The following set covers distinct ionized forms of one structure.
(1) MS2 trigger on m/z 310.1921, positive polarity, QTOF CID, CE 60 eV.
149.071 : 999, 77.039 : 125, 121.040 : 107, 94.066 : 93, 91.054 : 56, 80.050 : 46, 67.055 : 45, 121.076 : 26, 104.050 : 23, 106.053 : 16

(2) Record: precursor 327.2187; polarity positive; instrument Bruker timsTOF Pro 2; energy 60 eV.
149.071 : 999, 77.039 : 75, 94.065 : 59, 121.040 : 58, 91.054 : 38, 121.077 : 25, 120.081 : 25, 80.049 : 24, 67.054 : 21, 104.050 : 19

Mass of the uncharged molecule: 326.2114 from 310.1921 as [M+H-NH3]+, 326.2114 from 327.2187 as [M+H]+.
FORMULA	C19H26N4O
FRAGMENTS	from the [M+H]+ precursor, 149.071 C8H9N2O+, 121.040 C6H5N2O+, 91.054 C7H7+, 77.039 C6H5+
SMILES	c1(C(=O)NCC(N)c2ccc(C(C)C)cc2)n[nH]c2c1CCCC2
